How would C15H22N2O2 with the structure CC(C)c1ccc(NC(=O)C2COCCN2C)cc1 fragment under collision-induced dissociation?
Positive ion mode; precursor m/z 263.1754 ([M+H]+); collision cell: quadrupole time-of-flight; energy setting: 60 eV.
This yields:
70.066:20
72.082:11
85.053:3
100.077:100
